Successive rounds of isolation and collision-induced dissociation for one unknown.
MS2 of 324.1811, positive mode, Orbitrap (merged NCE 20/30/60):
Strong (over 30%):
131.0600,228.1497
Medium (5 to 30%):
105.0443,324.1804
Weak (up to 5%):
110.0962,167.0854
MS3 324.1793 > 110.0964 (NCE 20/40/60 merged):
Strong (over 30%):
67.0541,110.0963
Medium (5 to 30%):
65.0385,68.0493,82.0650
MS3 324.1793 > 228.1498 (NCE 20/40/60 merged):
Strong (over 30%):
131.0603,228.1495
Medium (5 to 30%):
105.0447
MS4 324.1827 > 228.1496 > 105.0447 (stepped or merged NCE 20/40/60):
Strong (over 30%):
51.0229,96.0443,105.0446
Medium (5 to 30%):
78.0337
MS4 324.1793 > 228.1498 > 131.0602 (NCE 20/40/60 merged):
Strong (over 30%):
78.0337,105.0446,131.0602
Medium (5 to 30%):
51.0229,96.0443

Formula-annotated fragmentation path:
C18H22N5O+ -(C11H10N4O)-> C7H12N+
C18H22N5O+ -(C4H4N2O)-> C14H18N3+ -(C8H13N)-> C6H5N2+
C18H22N5O+ -(C4H4N2O)-> C14H18N3+ -(C6H11N)-> C8H7N2+
1. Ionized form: [M+H]+
2. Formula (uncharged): C18H21N5O
3. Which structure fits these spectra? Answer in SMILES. c1ccn2cc(CN3CCC(COc4cnccn4)CC3)nc2c1
